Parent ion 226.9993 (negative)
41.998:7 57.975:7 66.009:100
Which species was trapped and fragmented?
[M-H]-
Enter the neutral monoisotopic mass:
228.0066
Identify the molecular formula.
C5H4N6O3S
What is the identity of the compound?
Riamilovir
Any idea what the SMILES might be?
CSc1nc2nnc([N+](=O)[O-])c(=O)n2[nH]1
Instrument:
Orbitrap ID-X
Energy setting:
60% (normalized)
